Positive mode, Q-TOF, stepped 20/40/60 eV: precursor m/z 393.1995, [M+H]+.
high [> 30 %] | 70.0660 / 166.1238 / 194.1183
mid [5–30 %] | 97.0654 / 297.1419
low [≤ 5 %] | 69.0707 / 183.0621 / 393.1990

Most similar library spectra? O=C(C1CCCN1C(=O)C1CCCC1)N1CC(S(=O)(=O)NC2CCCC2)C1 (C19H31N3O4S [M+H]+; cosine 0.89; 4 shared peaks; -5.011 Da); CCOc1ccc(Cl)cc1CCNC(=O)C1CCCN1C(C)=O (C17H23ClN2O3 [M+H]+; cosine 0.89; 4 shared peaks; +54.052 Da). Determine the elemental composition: C21H26F2N2O3. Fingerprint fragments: 70.0660 = pyrrolinium (proline/pyrrolidine immonium). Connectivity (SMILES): O=C(NC1CC1c1ccc(OC(F)F)cc1)C1CCCN1C(=O)C1CCCC1. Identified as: 1-cyclopentanecarbonyl-N-[(1R,2S)-2-[4-(difluoromethoxy)phenyl]cyclopropyl]pyrrolidine-2-carboxamide.
